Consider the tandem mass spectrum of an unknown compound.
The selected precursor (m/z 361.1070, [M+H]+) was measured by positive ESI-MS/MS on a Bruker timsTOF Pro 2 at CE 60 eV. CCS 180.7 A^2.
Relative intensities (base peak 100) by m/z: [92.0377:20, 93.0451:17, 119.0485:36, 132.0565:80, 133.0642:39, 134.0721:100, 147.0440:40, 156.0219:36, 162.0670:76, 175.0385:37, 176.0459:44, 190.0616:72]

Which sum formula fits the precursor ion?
C17H18ClN4O3+
Deduce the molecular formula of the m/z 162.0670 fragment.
C8H8N3O+
Top-ranked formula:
C17H17ClN4O3
How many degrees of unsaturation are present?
11
Contained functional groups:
amide; methoxy; benzene ring; pyridine; pyrazole; aryl chloride
Candidate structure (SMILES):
COc1ccc(N(C)C(=O)c2cnc3c(cnn3C)c2OC)cc1Cl
Name:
N-(3-chloro-4-methoxyphenyl)-4-methoxy-N,1-dimethyl-1H-pyrazolo[3,4-b]pyridine-5-carboxamide
